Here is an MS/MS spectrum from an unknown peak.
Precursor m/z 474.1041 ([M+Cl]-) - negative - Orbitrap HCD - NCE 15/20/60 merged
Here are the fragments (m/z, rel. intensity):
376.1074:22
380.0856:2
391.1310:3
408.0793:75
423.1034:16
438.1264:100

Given [M+Cl]-, one obtains M = 474.1041 - 34.9694 = 439.1347 Da.
Mass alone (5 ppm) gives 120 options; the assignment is C26H21N3O2S, error -1.7 ppm, RDBE 18.
Diagnostic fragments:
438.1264 C26H20N3O2S-, loss of hydrogen chloride (ClH)
423.1034 C25H17N3O2S-, loss of CH4Cl
Structure: COc1ccc2cc(-c3nc(-c4ccc([S+](C)[O-])cc4)[nH]c3-c3ccncc3)ccc2c1 (C26H21N3O2S).
